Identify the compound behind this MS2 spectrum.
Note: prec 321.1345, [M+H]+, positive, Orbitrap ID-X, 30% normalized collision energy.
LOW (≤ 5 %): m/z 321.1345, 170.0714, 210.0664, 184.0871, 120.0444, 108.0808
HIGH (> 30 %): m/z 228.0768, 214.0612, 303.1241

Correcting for [M+H]+, the parent compound comes out at 321.1345 - 1.0073 = 320.1272 Da.
How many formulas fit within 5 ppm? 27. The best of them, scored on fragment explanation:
C10H17F5N4O2 +0.2 ppm, 97%
C18H16N4O2 -0.3 ppm, 100%
C9H18FN8O2P -0.7 ppm, 100%
C10H18ClFN8O -1.2 ppm, 98%
C11H21F4N2O2P -1.4 ppm, 99%
Coverage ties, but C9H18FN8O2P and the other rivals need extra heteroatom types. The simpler C18H16N4O2 is right (-0.3 ppm; RDBE 13).
Peak-by-peak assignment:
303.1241 C18H15N4O+, loss of water (H2O)
228.0768 C12H10N3O2+, loss of C6H7N
214.0612 C11H8N3O2+, loss of C7H9N
210.0664 C12H8N3O+, loss of C6H9NO
170.0714 C10H8N3+, loss of C8H9NO2
Formula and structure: C18H16N4O2; Cc1ccc(NC(=O)c2[nH]cnc2C(=O)Nc2ccccc2)cc1
